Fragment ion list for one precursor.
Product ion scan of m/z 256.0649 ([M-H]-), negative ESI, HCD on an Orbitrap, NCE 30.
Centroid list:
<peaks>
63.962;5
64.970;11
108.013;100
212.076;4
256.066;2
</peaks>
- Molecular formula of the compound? C11H15NO4S
- Best-matching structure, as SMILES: Cc1cc(C(=O)O)cc(S(=O)(=O)N(C)C)c1C
